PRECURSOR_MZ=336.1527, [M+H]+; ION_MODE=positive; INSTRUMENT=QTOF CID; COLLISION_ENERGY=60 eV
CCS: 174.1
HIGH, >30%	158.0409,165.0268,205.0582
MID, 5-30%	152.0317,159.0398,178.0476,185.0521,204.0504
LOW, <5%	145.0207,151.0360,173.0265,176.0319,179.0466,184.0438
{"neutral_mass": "335.1445", "precursor_ion": "C17H20F2N3O2+", "fragments": "205.0582 C11H7F2N2+; 165.0268 C8H3F2N2+; 152.0317 C8H4F2N+", "formula": "C17H19F2N3O2", "rdbe": "9", "groups": "amide, methoxy, aniline nitrogen, nitrile, benzene ring, pyrrolidine, aryl fluoride", "smiles": "Fc1cc(C#N)cc(F)c1N1CC(OC)CC1C(=O)N1CCCC1"}
